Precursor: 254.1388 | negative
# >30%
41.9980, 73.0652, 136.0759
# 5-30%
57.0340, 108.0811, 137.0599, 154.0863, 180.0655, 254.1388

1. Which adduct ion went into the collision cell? [M-H]-
2. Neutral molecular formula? C13H21NO4
3. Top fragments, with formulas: 154.0863 C8H12NO2-, 136.0759 C8H10NO-, 108.0811 C7H10N-, 73.0652 C4H9O-, 41.9980 CNO-
4. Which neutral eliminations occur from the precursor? C5H8O2 (a Boc group, as isobutene + CO2) to 154.0863
5. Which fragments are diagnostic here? 41.9980 = cyanate
6. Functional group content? carboxylic acid, carbamate, pyrrolidine
7. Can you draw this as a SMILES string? C=CCC1(C(=O)O)CCCN1C(=O)OC(C)(C)C
8. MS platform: Orbitrap ID-X
9. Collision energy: 30% (normalized)
